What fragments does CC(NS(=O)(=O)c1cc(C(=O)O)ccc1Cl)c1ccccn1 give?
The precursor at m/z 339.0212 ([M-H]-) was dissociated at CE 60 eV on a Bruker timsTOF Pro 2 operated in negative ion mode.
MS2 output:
63.9622[1.00]
77.9652[0.73]
79.9815[0.35]
193.0775[0.30]
167.0289[0.19]
105.0439[0.15]
64.9700[0.15]
105.0499[0.14]
94.0328[0.13]
105.0469[0.10]
201.0211[0.08]
153.9951[0.08]
Ion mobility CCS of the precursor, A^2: 168.2
